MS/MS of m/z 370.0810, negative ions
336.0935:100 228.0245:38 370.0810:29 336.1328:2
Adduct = [M-H]-
Formula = C14H15F6N3S
Precursor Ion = C14H14F6N3S-
Smiles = c1(NC(=S)NCC2CCCN2)cc(C(F)(F)F)cc(C(F)(F)F)c1
Instrument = Orbitrap ID-X
Collision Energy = NCE 20
